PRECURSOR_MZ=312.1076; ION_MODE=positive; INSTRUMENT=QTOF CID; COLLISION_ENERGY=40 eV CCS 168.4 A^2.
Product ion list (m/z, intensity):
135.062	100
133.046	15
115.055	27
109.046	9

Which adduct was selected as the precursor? [M+H]+
What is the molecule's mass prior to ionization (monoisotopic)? 311.0991
Formula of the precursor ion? C15H19FNO3S+
State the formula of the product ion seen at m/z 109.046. C7H6F+
Diagnostic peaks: 109.046 = fluorobenzyl
From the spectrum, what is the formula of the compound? C15H18FNO3S
Degrees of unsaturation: 7
Structure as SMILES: CC1C(NC(=O)C2(c3cccc(F)c3)CC2)CCS1(=O)=O
Any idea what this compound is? 1-(3-fluorophenyl)-N-[(2S,3S)-2-methyl-1,1-dioxo-1lambda6-thiolan-3-yl]cyclopropane-1-carboxamide
